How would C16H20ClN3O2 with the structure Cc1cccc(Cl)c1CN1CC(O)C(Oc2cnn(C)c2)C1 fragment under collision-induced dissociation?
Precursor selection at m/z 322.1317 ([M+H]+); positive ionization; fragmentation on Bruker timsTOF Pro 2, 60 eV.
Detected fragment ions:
    x=77.0393 y=29
    x=102.0470 y=4
    x=103.0550 y=55
    x=139.0317 y=100
Ion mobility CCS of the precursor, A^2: 174.4
